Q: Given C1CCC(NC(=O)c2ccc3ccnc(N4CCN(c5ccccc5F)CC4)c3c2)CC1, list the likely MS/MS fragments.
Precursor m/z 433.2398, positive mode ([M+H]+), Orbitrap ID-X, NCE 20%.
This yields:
minor (<5%) at m/z 392.1159, 395.2407, 147.0909.
moderate (5-30%) at m/z 296.1758.
major (>30%) at m/z 433.2397.
